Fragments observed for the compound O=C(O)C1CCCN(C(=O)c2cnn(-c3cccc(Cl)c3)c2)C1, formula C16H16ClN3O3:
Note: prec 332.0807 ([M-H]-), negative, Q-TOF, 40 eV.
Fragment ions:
126.011:29 128.071:8 141.046:4 150.011:43 177.022:100 191.001:3 237.080:3 261.080:13 288.091:5
CCS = 178.7
